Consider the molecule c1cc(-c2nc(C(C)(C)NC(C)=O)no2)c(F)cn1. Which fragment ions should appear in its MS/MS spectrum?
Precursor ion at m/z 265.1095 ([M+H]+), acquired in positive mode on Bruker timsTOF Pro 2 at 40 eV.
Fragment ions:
**intermediate, 5 to 30%** 76.0196,138.0469 [C6H5FN3+],139.0309
**dominant, over 30%** 96.0252 [C5H3FN+],97.0327 [C5H4FN+],123.0361,124.0200,166.0423 [C7H5FN3O+]
